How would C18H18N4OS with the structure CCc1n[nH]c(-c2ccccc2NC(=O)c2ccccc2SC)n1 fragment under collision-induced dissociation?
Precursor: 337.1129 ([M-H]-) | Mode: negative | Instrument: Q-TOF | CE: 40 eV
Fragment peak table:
* mz 156.032 i 18
* mz 185.080 i 19
* mz 186.091 i 57
* mz 201.114 i 17
* mz 213.078 i 100
* mz 289.109 i 14
* mz 321.080 i 9
* mz 337.113 i 10
CCS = 182.8
